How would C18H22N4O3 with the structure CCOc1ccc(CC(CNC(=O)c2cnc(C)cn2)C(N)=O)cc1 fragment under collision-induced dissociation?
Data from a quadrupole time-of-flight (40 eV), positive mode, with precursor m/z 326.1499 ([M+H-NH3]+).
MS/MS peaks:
93.0448 29 C5H5N2+
105.0703 33 C8H9+
107.0495 100 C7H7O+
121.0404 23 C6H5N2O+
133.0651 69 C9H9O+
135.0809 62 C9H11O+
161.0603 20 C10H9O2+
189.0912 36 C12H13O2+
Ion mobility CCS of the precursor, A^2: 187.0
